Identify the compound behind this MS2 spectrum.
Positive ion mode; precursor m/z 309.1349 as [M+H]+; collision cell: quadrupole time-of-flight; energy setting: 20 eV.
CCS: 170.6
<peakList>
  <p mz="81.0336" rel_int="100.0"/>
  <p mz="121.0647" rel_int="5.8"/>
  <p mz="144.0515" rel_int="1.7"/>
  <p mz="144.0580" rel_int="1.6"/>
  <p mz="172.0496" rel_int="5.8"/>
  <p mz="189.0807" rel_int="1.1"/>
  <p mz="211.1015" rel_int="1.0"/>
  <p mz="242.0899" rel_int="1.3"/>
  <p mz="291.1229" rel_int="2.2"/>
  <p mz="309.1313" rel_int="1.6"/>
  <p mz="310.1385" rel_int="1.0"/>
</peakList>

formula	C17H16N4O2
groups	amide, pyridine, furan, pyrazole
smiles	O=C(c1cccc(-n2cccn2)n1)N(Cc1ccco1)C1CC1
